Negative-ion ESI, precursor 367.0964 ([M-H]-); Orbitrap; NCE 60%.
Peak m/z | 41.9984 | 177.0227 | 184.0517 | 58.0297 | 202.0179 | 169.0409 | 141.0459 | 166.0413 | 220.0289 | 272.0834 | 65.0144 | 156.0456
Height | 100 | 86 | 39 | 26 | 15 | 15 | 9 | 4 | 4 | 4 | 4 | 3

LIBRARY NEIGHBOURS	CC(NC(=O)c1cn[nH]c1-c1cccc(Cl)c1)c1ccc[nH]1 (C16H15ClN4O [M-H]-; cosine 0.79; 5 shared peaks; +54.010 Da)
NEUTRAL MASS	368.1040
FORMULA	C19H17ClN4O2
FRAGMENTS	202.0179 C10H5ClN3-; 184.0517 C10H6N3O-; 177.0227 C9H6ClN2-; 58.0297 C2H4NO-; 41.9984 CNO-
DIAGNOSTIC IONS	41.9984 = cyanate
SMILES	NC(=O)CC(NC(=O)c1cn[nH]c1-c1ccccc1Cl)c1ccccc1
